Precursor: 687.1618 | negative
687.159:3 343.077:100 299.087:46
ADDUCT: [2M-H]-
NEUTRAL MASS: 344.0842
FORMULA: C14H17FN2O5S
PRECURSOR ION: C28H33F2N4O10S2-
SMILES: Cc1cc(C(=O)O)c(F)c(S(=O)(=O)N2CCC(=O)N(C)CC2)c1
INSTRUMENT: Bruker timsTOF Pro 2
COLLISION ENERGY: 20 eV
CCS: 241.3
